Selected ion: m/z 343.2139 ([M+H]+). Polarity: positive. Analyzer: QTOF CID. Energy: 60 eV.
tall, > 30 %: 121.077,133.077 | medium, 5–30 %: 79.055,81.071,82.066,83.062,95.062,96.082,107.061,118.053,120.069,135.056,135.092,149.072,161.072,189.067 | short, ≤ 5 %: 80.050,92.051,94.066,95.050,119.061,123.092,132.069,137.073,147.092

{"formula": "C19H26N4O2", "smiles": "CC1=CCN(C(=O)C2CCC(=O)N(C3CC3)C2c2nccn2C)CC1"}
